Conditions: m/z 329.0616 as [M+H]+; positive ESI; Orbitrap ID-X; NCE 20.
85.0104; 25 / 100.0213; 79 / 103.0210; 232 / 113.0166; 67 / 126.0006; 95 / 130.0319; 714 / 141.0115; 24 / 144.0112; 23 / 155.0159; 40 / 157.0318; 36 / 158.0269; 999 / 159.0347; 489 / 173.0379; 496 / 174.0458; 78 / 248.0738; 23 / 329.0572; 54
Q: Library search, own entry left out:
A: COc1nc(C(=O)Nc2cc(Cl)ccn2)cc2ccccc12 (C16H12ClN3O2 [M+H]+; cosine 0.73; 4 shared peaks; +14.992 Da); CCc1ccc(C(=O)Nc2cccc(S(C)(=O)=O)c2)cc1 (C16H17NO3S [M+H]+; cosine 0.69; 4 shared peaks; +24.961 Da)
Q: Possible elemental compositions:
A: C13H16N2O4S2 (-2.5 ppm), C12H16Cl2F2N2O2 (-4.2 ppm), C10H17O10P (-4.9 ppm); 50 CHNOPSFCl formulas within 5 ppm
Q: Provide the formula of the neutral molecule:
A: C13H16N2O4S2
Q: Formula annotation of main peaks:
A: 173.0379 C6H9N2O2S+; 158.0269 C6H8NO2S+; 130.0319 C5H8NOS+
Q: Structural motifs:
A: ester, methoxy, sulfonamide, thioether, benzene ring
Q: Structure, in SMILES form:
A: COC(=O)C1CC(=NNS(=O)(=O)c2ccc(C)cc2)CS1
